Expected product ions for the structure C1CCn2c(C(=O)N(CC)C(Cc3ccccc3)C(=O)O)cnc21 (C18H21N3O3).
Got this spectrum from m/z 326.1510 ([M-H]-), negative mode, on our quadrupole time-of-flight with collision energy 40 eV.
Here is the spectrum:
<masses>82.0305 91.0561 93.0459 103.0556 107.0617 147.0454 178.0985 190.0999 254.1302</masses>
<heights>2 58 4 14 100 5 10 9 5</heights>
<assignment>"C4H4NO-" "C7H7-" "C5H5N2-" "C8H7-" "C6H7N2-" "C9H7O2-" "C9H12N3O-" "C10H12N3O-" "C15H16N3O-"</assignment>
CCS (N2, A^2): 176.6
